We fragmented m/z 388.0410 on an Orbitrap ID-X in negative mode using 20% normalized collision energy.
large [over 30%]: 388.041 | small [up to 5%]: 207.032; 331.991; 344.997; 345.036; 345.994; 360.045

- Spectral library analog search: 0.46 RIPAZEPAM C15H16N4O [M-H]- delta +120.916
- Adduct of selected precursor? [M-H]-
- Monoisotopic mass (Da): 389.0498
- Candidate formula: C19H14Cl2FN3O
- Can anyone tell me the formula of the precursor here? C19H13Cl2FN3O-
- Compound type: Harmala alkaloids
- Structure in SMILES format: CC1Cc2c([nH]c3cc(Cl)c(F)cc23)C2(N1)C(=O)Nc1ccc(Cl)cc12
- Record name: Cipargamin
